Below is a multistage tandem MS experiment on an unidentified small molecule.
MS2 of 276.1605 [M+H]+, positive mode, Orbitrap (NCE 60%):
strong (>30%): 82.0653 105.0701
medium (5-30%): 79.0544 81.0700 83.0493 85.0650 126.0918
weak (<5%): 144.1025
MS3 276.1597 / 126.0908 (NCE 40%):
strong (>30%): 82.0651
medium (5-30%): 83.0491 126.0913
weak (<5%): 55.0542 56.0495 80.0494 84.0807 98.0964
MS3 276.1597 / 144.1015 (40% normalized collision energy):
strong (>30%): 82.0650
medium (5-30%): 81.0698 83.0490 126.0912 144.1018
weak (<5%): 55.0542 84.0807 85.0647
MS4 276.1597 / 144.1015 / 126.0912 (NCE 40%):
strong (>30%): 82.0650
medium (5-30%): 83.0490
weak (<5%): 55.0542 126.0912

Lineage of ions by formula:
C16H22NO3+, minus C9H10O2 gives C7H12NO+
C16H22NO3+, minus C9H8O gives C7H14NO2+, minus H2O gives C7H12NO+
formula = C16H21NO3
smiles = Cc1ccccc1CC(=O)N1CCC(CC(=O)O)CC1
